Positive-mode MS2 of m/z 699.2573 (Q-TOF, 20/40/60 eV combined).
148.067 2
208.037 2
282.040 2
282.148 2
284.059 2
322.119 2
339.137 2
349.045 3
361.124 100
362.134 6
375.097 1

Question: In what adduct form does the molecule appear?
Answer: [2M+Na]+
Question: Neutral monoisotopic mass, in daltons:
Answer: 338.1354
Question: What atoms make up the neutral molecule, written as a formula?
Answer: C16H17F3N4O
Question: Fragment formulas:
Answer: 361.124 C16H17F3N4NaO+
Question: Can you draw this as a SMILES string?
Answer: FC(F)(F)CN1CCC(Nc2cnn(-c3ccccc3)c2C)C1=O
